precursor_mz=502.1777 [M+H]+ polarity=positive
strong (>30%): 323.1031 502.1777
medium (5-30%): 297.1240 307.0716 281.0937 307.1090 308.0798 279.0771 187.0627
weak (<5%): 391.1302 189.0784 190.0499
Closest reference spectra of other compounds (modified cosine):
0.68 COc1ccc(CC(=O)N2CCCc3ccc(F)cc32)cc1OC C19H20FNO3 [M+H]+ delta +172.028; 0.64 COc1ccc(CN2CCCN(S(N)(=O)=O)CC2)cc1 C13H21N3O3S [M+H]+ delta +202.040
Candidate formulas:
C28H24FN3O5 (+0.8 ppm), C23H34Cl2N3O3P (-2.1 ppm), C26H29FNO6P (-2.5 ppm), C26H21F2N7O2 (-4.1 ppm), C36H23NO2 (-4.9 ppm); 177 CHNOPSFCl formulas within 5 ppm
Which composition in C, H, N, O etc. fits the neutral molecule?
C28H24FN3O5
Which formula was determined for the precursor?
C28H25FN3O5+
Annotated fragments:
391.1302 C22H19N2O5+, 323.1031 C18H15N2O4+, 307.0716 C17H11N2O4+, 190.0499 C10H8NO3+, 189.0784 C11H11NO2+, 187.0627 C11H9NO2+
What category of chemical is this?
Ethers
Any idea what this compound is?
Cabozantinib
Elucidated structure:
COc1cc2nccc(Oc3ccc(NC(=O)C4(C(=O)Nc5ccc(F)cc5)CC4)cc3)c2cc1OC
MS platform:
Orbitrap ID-X
Collision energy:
merged NCE 20/60
